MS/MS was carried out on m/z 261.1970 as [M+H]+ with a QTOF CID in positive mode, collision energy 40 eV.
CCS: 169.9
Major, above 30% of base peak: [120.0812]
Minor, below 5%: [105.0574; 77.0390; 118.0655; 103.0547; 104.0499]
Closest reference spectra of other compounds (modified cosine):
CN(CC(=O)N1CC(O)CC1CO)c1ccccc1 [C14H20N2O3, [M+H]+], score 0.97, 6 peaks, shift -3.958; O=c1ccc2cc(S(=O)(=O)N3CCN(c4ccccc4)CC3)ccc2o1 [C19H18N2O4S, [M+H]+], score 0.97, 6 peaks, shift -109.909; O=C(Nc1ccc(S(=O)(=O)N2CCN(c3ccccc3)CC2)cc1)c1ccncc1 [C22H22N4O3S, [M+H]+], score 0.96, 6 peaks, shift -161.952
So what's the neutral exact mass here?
260.1889
Elemental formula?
C16H24N2O
What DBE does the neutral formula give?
6
Functional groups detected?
amide, aniline nitrogen, benzene ring
Propose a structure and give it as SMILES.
CN(CC(=O)NC1CCCCCC1)c1ccccc1
